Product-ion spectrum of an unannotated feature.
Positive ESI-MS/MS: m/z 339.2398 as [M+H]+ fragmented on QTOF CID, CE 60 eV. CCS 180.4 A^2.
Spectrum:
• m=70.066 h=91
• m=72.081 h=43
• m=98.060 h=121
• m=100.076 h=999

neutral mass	338.2318
formula	C17H30N4O3
rdbe	5
smiles	O=C(CN1CCN(C(=O)CN2CCOCC2)CC1)N1CCCCC1
name	2-(morpholin-4-yl)-1-{4-[2-oxo-2-(piperidin-1-yl)ethyl]piperazin-1-yl}ethan-1-one
